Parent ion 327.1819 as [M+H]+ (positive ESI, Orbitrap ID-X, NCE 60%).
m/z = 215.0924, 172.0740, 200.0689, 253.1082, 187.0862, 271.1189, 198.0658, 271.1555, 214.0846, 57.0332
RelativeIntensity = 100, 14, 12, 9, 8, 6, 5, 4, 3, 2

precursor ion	C18H23N4O2+
fragments	271.1189 C14H15N4O2+, 253.1082 C14H13N4O+, 215.0924 C11H11N4O+
neutral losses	C4H8 (butene) to 271.1189
formula	C18H22N4O2
rdbe	10
groups	amide, methoxy, benzene ring, pyridine, pyrazole
smiles	CCC(=O)Nc1nn(CC(C)C)c2nc3ccc(OC)cc3cc12
name	N-(1-isobutyl-6-methoxy-1H-pyrazolo[3,4-b]quinolin-3-yl)propanamide
